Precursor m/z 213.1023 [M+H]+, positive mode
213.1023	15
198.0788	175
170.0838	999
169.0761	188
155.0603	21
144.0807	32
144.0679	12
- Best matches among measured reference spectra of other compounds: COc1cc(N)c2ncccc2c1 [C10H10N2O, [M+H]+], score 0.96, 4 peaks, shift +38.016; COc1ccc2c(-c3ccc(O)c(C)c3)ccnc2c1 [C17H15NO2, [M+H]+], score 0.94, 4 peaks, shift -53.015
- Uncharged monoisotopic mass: 212.0950
- Possible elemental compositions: C13H12N2O (+0.3 ppm), C5H14ClFN6 (-1.1 ppm), C5H16N4O3S (+3.4 ppm)
- Formula: C13H12N2O
- Identify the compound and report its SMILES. COc1ccc2c(c1)[nH]c1c(C)nccc12
- Any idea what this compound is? Harmine
- Producer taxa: Peganum harmala, Passiflora incarnata, Peganum nigellastrum and 35 more
- Instrument: Orbitrap ID-X
- CE: NCE 60
